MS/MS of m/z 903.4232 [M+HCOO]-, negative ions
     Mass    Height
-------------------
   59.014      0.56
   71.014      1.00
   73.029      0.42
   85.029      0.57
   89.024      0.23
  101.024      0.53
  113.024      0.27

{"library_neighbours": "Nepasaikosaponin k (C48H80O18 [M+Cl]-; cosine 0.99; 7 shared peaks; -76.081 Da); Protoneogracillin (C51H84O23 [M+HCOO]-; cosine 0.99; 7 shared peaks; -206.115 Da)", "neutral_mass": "858.4249", "formula": "C42H66O18", "rdbe": "10", "class": "Steroid lactones", "np_class": "Terpenoids > Steroids", "groups": "lactone, alcohol, methoxy, glycoside, steroid-type tetracycle", "smiles": "COC1C(O)C(OC2CCC3(C)C(CCC4C3CCC3(C)C(C5=CC(=O)OC5)CCC43O)C2)OC(C)C1OC1OC(COC2OC(CO)C(O)C(O)C2O)C(O)C(O)C1O", "name": "Thevetin B", "main_genus": "Thevetia", "instrument": "Orbitrap ID-X", "collision_energy": "NCE 60%"}
